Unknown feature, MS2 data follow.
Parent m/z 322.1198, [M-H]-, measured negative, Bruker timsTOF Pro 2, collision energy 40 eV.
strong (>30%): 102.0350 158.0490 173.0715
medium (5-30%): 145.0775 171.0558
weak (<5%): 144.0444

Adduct [M-H]- -> M = 322.1198 + 1.0073 = 323.1271 Da
Accurate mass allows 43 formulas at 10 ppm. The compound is C18H17N3O3 (+0.3 ppm, 12 rings plus double bonds).
Interpreting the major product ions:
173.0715 C10H9N2O-, loss of C8H7NO2
171.0558 C10H7N2O-, loss of C8H9NO2
158.0490 C9H6N2O-, loss of C9H10NO2
145.0775 C9H9N2-, loss of C9H7NO3
102.0350 C7H4N-, loss of C11H12N2O3
Solution: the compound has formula C18H17N3O3 and SMILES COc1ccc(NC(=O)Cc2nn(C)c(=O)c3ccccc23)cc1.
